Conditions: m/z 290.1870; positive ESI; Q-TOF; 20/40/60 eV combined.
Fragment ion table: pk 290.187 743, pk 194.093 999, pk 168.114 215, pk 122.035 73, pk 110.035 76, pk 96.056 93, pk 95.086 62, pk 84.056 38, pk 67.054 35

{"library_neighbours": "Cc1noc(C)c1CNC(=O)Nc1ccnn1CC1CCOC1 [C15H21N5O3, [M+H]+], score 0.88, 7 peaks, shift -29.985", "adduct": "[M+H]+", "formula": "C16H23N3O2", "fragments": "194.093 C9H12N3O2+, 168.114 C8H14N3O+, 122.035 C5H4N3O+, 110.035 C4H4N3O+, 96.056 C4H6N3+, 95.086 C7H11+, 84.056 C3H6N3+, 67.054 C5H7+", "smiles": "O=C(CC1=CCCCC1)Nc1ccnn1CC1CCOC1"}
